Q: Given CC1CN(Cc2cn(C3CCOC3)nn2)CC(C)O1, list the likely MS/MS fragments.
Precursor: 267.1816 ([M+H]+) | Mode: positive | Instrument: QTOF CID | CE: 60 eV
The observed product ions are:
large, above 30% of base peak: 70.0656 [C4H8N+] / 71.0735 [C4H9N+] / 77.0390 / 80.0498 [C5H6N+] / 83.0609 / 84.0810 [C5H10N+] / 93.0576 [C6H7N+] / 94.0657 [C6H8N+] / 98.0969 [C6H12N+] / 110.0969 [C7H12N+] / 128.1076 [C7H14NO+]
medium, 5-30%: 65.0393 [C5H5+] / 68.0503 [C4H6N+] / 78.0353 [C5H4N+] / 81.0453 / 82.0659 [C5H8N+] / 85.0893 [C5H11N+] / 86.0608 [C4H8NO+] / 95.0611 / 96.0689
